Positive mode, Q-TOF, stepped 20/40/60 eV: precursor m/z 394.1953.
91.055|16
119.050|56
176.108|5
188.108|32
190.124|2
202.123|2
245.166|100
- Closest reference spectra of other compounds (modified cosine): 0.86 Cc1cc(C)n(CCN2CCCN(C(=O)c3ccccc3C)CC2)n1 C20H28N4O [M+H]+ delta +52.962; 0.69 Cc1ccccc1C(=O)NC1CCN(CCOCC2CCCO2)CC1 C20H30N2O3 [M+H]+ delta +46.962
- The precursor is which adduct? [M+H]+
- Monoisotopic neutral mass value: 393.1875
- Determine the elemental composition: C23H27N3OS
- Number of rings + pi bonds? 12
- Functional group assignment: amide, tertiary amine, benzene ring, thiazole
- What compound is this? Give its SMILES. c1ccc(C)cc1C(=O)N1CCCN(C(C)Cc2nc3ccccc3s2)CC1
